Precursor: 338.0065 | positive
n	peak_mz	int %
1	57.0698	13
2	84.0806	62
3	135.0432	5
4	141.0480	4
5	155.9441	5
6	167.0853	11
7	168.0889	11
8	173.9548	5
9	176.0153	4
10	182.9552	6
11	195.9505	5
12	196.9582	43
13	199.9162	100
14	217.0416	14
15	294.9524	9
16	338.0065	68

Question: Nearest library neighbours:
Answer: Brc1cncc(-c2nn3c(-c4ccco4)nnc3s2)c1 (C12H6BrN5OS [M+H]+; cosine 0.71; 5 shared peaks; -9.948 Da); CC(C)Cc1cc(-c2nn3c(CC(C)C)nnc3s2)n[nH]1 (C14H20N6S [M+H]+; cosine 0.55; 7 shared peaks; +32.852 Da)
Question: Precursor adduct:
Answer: [M+H]+
Question: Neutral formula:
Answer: C12H12BrN5S
Question: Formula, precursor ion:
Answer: C12H13BrN5S+
Question: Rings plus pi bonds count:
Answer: 9
Question: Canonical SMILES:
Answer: CC(C)Cc1nnc2sc(-c3cncc(Br)c3)nn12
Question: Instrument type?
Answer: Orbitrap ID-X
Question: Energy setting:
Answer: NCE 45%
